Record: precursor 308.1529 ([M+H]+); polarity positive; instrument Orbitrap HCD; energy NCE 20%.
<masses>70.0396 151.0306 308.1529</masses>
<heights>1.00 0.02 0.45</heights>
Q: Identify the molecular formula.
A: C16H22ClN3O
Q: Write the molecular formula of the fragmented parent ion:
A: C16H23ClN3O+
Q: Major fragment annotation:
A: 70.0396 C2H4N3+
Q: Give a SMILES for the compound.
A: CC(C)(C)C(O)(CCc1ccc(Cl)cc1)Cn1cncn1
Q: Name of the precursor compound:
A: Tebuconazole
